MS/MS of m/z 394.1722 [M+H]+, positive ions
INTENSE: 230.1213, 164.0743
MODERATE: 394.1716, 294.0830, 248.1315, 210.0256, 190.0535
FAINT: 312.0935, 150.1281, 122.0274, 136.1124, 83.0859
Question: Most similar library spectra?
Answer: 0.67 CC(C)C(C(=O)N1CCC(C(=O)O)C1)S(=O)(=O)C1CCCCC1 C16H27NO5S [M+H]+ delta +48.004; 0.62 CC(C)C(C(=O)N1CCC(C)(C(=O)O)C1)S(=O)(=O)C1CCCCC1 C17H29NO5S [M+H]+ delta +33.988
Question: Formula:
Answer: C17H31NO5S2
Question: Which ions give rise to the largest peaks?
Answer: 294.0830 C11H20NO4S2+; 230.1213 C11H20NO2S+; 164.0743 C6H14NO2S+
Question: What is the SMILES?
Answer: CC(C)C(C(=O)N1CCC(C)S(=O)(=O)CC1)S(=O)(=O)C1CCCCC1
Question: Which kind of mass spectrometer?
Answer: Bruker timsTOF Pro 2
Question: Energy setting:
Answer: stepped 20/40/60 eV
Question: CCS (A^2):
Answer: 184.8
